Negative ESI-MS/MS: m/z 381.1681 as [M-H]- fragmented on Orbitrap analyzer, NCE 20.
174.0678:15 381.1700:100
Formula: C19H22N6O3
Smiles: Cn1c(N2CCC(NC(=O)Cn3cnc4ccccc43)C2)cc(=O)n(C)c1=O
